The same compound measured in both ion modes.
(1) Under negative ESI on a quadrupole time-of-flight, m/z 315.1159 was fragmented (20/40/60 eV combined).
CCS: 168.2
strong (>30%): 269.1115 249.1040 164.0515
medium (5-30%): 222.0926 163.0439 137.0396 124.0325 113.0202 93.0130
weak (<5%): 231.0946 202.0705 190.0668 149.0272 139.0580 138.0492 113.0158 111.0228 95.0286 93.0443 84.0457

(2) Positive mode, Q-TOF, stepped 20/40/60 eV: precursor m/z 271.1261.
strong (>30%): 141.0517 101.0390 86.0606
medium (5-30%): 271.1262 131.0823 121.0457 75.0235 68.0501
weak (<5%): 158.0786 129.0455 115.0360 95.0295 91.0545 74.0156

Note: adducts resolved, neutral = 270.1177 from 315.1159 as [M+HCOO]-, 270.1188 from 271.1261 as [M+H]+.
Formula: C13H16F2N2O2
Fragments: from the [M+HCOO]- precursor, 269.1115 C13H15F2N2O2-, 249.1040 C13H14FN2O2-, 222.0926 C12H13FNO2-, 164.0515 C9H7FNO-, 113.0202 C6H3F2-
Smiles: CC(NC(=O)C1CC(O)CN1)c1ccc(F)cc1F
